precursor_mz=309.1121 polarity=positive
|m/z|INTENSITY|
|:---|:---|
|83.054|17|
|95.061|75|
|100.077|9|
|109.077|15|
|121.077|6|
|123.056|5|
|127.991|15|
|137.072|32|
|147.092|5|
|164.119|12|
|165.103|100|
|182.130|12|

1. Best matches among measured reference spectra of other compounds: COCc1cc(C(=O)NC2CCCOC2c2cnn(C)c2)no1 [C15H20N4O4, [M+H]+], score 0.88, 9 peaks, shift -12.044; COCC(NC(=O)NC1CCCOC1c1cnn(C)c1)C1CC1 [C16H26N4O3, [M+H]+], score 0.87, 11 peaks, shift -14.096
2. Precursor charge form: [M+H]+
3. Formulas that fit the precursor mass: C14H17ClN4O2 (+2.7 ppm), C10H10F2N10 (-3.2 ppm), C11H17FN2O7 (+9.2 ppm); 53 CHNOPSFCl formulas within 10 ppm
4. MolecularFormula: C14H17ClN4O2
5. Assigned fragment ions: 182.130 C9H16N3O+; 164.119 C9H14N3+; 127.991 C5H3ClNO+; 109.077 C6H9N2+; 95.061 C5H7N2+
6. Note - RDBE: 8
7. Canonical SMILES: Cn1cc(C2OCCCC2NC(=O)c2cc(Cl)c[nH]2)cn1
8. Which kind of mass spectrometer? Bruker timsTOF Pro 2
9. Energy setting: 40 eV
10. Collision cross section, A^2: 176.0
